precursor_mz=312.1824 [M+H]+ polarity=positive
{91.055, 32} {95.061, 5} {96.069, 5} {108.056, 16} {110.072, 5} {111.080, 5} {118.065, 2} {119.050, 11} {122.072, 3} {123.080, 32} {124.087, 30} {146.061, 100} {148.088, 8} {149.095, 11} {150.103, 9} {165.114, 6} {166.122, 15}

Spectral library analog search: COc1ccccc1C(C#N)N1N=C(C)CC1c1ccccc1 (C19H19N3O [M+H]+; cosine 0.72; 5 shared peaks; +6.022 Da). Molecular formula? C17H21N5O. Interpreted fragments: 150.103 C8H12N3+; 148.088 C8H10N3+; 146.061 C9H8NO+; 124.087 C6H10N3+; 123.080 C8H11O+; 119.050 C8H7O+; 108.056 C5H6N3+; 91.055 C7H7+. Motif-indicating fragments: 91.055 = benzyl/tropylium. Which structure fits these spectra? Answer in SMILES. COc1ccc(CNC2CCN(c3cnn(C)c3)C2)cc1C#N. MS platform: Bruker timsTOF Pro 2. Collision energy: 40 eV. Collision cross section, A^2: 170.9.
